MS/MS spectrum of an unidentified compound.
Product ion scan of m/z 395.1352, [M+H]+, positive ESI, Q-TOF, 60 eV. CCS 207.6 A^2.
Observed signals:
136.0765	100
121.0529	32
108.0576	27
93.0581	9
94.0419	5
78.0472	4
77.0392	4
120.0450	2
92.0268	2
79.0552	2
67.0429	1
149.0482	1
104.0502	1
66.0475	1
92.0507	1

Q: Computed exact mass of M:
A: 394.1277
Q: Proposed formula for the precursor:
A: C20H19N4O5+
Q: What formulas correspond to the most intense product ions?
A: 136.0765 C8H10NO+, 93.0581 C6H7N+, 78.0472 C6H6+, 77.0392 C6H5+
Q: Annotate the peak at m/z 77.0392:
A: C6H5+
Q: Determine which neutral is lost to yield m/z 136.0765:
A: C12H9N3O4
Q: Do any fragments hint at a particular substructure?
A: 77.0392 = phenyl
Q: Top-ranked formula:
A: C20H18N4O5
Q: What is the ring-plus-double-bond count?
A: 14
Q: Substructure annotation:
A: amide; lactam; methoxy; benzene ring
Q: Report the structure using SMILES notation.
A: COc1ccc(N2CC(C(=O)Nc3ccc(-c4noc(=O)[nH]4)cc3)CC2=O)cc1
